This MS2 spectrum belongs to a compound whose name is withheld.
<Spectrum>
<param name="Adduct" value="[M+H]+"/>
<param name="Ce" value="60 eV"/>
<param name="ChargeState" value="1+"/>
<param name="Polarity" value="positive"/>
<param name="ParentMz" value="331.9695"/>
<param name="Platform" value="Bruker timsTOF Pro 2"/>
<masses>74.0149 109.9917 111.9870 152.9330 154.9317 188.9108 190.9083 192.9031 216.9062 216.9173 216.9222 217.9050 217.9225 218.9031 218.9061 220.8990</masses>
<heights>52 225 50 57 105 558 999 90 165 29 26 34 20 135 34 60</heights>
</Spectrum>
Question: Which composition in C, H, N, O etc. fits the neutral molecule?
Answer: C12H11BrClNO3
Question: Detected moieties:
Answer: carboxylic acid, amide, benzene ring, aryl chloride, aryl bromide
Question: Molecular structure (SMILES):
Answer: N(C(=O)c1cc(Cl)ccc1Br)C1CC(C(=O)O)C1
